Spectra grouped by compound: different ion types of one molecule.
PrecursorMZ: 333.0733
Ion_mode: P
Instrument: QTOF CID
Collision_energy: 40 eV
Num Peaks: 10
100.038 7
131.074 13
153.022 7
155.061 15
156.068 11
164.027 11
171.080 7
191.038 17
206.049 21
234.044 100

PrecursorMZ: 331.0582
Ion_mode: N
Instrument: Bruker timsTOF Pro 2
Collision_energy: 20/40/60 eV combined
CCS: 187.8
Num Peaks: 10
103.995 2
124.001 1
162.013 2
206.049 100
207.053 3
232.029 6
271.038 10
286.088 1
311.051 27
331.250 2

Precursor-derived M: 332.0660 from 333.0733 as [M+H]+, 332.0655 from 331.0582 as [M-H]-.
formula	C13H12ClF3N4O
fragments	from the [M-H]- precursor, 311.051 C13H10ClF2N4O-; 271.038 C13H8ClN4O-; 232.029 C11H7ClN3O-; 206.049 C10H9ClN3-
smiles	Cc1cn(-c2ccc(Cl)cc2)nc1NC(=O)NCC(F)(F)F
